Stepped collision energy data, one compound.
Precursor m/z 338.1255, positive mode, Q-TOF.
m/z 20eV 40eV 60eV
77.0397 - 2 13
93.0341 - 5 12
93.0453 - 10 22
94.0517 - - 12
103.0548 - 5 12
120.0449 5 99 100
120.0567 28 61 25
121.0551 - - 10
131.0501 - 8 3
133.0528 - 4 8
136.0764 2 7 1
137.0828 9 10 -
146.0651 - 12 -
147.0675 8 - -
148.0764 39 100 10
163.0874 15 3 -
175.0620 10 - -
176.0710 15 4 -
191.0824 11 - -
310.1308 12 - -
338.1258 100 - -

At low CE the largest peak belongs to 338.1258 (C17H16N5O3+); by high CE, 120.0449 (C7H6NO+) is largest.
{"adduct": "[M+H]+", "fragments": "310.1308 C16H16N5O2+; 176.0710 C10H10NO2+; 148.0764 C9H10NO+; 120.0449 C7H6NO+; 103.0548 C8H7+; 93.0453 C5H5N2+; 93.0341 C6H5O+; 77.0397 C6H5+", "formula": "C17H15N5O3", "name": "2-methyl-4-{[3-(4-methylpyrimidin-2-yl)-1,2,4-oxadiazol-5-yl]methyl}-3,4-dihydro-2H-1,4-benzoxazin-3-one", "smiles": "O=C1C(C)Oc2ccccc2N1Cc1nc(-c2nccc(C)n2)no1"}
